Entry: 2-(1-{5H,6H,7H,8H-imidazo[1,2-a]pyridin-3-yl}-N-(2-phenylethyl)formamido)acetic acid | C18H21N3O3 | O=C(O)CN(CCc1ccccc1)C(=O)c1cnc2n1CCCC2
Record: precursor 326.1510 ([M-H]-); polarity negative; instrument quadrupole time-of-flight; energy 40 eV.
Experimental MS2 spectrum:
major [30-100%]: 121.077 [C7H9N2-] | moderate [5-30%]: 91.055 [C7H7-] / 178.097 [C9H12N3O-] | minor [0-5%]: 190.098 [C10H12N3O-]
CCS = 184.2
